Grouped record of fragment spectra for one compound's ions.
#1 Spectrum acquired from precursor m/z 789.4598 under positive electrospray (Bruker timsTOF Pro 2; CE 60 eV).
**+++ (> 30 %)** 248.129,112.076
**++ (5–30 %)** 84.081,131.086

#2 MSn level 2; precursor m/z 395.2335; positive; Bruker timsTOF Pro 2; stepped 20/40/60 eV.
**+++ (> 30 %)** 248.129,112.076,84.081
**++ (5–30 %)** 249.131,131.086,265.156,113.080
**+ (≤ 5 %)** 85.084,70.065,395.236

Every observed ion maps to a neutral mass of 394.2263 from 789.4598 as [2M+H]+; 394.2262 from 395.2335 as [M+H]+.
Formula: C24H30N2O3
Fragments: from the [M+H]+ precursor, 265.156 C14H21N2O3+; 248.129 C14H18NO3+; 131.086 C10H11+; 112.076 C6H10NO+; 84.081 C5H10N+
Smiles: COc1cc(CNC2CCCc3ccccc32)ccc1OCC(=O)N1CCCC1
